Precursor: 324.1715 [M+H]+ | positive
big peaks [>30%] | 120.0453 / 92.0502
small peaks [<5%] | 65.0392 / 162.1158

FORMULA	C19H21N3O2
SMILES	CC(=O)N1CC(C)CN(C(=O)c2cccnc2C)c2ccccc21
NAME	1-[3-methyl-5-(2-methylpyridine-3-carbonyl)-2,3,4,5-tetrahydro-1H-1,5-benzodiazepin-1-yl]ethan-1-one
INSTRUMENT	Bruker timsTOF Pro 2
COLLISION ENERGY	40 eV
CCS	173.7
